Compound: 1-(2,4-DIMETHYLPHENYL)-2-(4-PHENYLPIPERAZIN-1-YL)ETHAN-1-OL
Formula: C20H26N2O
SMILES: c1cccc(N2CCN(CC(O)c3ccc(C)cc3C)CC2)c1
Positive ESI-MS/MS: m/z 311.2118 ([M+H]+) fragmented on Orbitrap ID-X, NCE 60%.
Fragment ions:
91.054/0.11
104.049/0.19
105.070/0.32
118.065/0.05
119.085/0.08
120.081/0.14
131.085/0.21
132.081/0.13
133.101/1.00
145.101/0.05
160.099/0.09
